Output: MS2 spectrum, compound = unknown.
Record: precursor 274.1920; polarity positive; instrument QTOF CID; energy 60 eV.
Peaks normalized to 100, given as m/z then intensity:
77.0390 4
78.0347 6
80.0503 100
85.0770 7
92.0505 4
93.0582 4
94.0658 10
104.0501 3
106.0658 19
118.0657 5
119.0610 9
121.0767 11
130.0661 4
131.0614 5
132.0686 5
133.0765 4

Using [M+H]+, the arithmetic 274.1920 - 1.0073 gives 273.1847 Da for M.
Even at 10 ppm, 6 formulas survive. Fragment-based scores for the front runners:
C13H24FN3O2 -1.9 ppm, 61%
C16H23N3O +2.2 ppm, 100%
C14H28NO2P -3.8 ppm, 57%
C9H20FN9 +7.9 ppm, 85%
best_formula=C16H23N3O ppm_error=+2.2 rdbe=7
Annotated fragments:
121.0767 C7H9N2+, loss of C9H15NO
119.0610 C7H7N2+, loss of C9H17NO
106.0658 C7H8N+, loss of C9H16N2O
94.0658 C6H8N+, loss of C10H16N2O
80.0503 C5H6N+, loss of C11H18N2O
Product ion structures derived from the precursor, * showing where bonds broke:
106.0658 *CC(*)c1cccnc1
94.0658 *C(*)c1cccnc1
80.0503 *c1cccnc1
What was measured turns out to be CC1(C)CC(C(=O)N2CCNC(c3cccnc3)C2)C1, i.e. C16H23N3O.
